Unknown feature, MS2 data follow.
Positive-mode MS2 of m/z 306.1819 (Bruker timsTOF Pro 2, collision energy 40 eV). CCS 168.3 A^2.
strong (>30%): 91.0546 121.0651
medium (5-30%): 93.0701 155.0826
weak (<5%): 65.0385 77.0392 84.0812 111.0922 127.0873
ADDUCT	[M+H]+
FORMULA	C16H23N3O3
SMILES	COc1ccccc1CN(C)C(=O)NC1CCCCNC1=O
